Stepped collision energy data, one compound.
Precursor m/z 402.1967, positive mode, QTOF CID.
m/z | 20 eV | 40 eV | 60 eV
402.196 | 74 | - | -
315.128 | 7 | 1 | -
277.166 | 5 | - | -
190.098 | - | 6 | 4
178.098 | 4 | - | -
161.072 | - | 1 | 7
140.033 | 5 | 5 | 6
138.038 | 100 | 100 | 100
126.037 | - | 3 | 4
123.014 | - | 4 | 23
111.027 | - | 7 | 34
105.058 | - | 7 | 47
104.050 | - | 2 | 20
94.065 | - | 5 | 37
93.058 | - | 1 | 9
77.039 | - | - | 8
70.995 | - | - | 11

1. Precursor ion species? [M+H]+
2. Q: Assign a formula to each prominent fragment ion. 138.038 C7H8NS+; 123.014 C6H5NS+; 105.058 C7H7N+; 104.050 C7H6N+
3. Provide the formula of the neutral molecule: C20H27N5O2S
4. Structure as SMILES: O=C(c1cnn2c1CC(CNCc1cnc(C3CC3)s1)CC2)N1CCOCC1
